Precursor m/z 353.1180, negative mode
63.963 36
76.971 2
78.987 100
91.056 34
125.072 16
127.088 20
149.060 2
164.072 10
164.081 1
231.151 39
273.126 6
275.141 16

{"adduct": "[M-H]-", "candidate_formulas": "C16H22N2O5S (+0.9 ppm), C10H20F5N4O2P (+2.5 ppm), C11H20ClFN6O4 (+9.7 ppm); 91 CHNOPSFCl formulas within 10 ppm", "formula": "C16H22N2O5S", "fragments": "231.151 C14H19N2O-, 127.088 C6H11N2O-, 91.056 C7H7-, 78.987 CH3O2S-, 63.963 O2S-", "smiles": "CS(=O)(=O)N1CCCCC1C(=O)NCCc1cccc(C(=O)O)c1", "instrument": "Bruker timsTOF Pro 2", "collision_energy": "40 eV", "ccs": "178.2"}
